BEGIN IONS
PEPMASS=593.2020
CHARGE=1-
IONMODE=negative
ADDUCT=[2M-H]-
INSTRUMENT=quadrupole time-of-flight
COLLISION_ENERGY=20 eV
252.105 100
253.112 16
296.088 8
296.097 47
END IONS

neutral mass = 297.1035
formula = C14H19NO4S
smiles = CC(C)COC1CCN(C(=O)c2ccc(C(=O)O)s2)C1
